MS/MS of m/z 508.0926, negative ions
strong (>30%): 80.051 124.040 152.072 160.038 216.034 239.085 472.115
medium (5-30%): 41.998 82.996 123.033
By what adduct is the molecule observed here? [M+Cl]-
Monoisotopic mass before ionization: 473.1232
Q: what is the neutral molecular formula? C20H22F3N3O5S
Which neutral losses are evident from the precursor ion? ClH (hydrogen chloride) to 472.115
Which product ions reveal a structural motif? 41.998 = cyanate
What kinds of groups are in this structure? ester, amide, sulfonamide, benzene ring, pyrrolidine, trifluoromethyl
Structure, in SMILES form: FC(F)(F)c1cccc(NC(=O)C2CCCN2S(=O)(=O)c2cc(C(=O)OCC)n(C)c2)c1
Name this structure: ETHYL 1-METHYL-4-[(2-{[3-(TRIFLUOROMETHYL)PHENYL]CARBAMOYL}PYRROLIDIN-1-YL)SULFONYL]-1H-PYRROLE-2-CARBOXYLATE
Instrument: Orbitrap ID-X, MSn scans merged into one pseudo-MS2
CE: merged NCE 15/20/40/60
